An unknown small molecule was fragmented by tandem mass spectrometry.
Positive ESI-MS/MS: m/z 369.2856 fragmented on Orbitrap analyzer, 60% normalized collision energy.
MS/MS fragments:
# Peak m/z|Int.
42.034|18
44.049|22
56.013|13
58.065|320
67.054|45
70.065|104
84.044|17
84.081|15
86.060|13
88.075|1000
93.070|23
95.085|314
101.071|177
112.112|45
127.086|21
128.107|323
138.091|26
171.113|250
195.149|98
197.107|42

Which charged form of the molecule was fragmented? [M+H]+
Elemental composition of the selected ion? C19H37N4O3+
Formula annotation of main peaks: 128.107 C7H14NO+, 88.075 C4H10NO+, 58.065 C3H8N+
Anyone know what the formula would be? C19H36N4O3
Structural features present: tertiary amine; urea; morpholine
Which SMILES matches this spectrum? CC(CNC(=O)NCC1(N2CCOCC2)CCCCC1)N1CCOCC1
